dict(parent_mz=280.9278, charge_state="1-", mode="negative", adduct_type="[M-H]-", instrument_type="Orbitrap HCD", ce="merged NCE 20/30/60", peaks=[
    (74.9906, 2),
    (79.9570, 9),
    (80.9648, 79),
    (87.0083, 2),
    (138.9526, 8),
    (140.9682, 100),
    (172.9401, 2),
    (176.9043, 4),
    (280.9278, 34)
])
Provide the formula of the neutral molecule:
C4H10O6S4
Write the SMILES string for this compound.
O=S(=O)(O)CCSSCCS(=O)(=O)O
